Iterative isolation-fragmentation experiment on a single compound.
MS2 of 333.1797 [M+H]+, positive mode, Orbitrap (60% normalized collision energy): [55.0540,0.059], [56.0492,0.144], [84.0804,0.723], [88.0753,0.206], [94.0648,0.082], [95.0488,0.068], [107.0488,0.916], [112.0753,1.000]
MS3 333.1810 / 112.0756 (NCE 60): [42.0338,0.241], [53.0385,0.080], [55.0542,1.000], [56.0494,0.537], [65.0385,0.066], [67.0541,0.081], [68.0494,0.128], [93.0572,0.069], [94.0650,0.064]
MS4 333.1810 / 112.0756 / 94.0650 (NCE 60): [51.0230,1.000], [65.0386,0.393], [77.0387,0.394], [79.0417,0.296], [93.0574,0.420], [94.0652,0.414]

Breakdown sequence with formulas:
C18H25N2O4+, minus C12H15NO3 gives C6H10NO+, minus H2O gives C6H8N+
Elemental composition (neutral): C18H24N2O4. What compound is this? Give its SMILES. O=C(Cc1cccc(O)c1)N1CCC(C(=O)N2CCOCC2)CC1.
